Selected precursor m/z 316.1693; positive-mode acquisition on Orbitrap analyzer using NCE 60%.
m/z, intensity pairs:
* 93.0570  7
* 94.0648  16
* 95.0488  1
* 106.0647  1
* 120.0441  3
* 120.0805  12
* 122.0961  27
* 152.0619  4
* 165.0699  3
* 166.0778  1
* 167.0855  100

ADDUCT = [M+H]+
FORMULA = C22H21NO
SMILES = CCN(C(=O)Cc1ccc(-c2ccccc2)cc1)c1ccccc1
